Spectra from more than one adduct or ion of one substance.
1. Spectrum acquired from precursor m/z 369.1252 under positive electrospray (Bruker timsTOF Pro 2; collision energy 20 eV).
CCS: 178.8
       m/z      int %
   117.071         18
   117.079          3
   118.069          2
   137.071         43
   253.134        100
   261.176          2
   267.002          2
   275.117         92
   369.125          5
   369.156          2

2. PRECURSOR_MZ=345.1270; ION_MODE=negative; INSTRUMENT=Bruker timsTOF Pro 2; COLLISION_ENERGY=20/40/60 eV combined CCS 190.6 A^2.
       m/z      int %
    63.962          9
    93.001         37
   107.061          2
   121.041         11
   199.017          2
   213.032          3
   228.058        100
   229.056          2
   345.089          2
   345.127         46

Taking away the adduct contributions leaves 346.1360 from 369.1252 as [M+Na]+; 346.1343 from 345.1270 as [M-H]-.
1. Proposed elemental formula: C18H22N2O3S
2. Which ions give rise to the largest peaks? from the [M-H]- precursor, 93.001 C2H5O2S-, 63.962 O2S-
3. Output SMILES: CCS(=O)(=O)Nc1ccc(NC2CCc3ccccc32)cc1OC
4. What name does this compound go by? N-{4-[(2,3-dihydro-1H-inden-1-yl)amino]-2-methoxyphenyl}ethane-1-sulfonamide
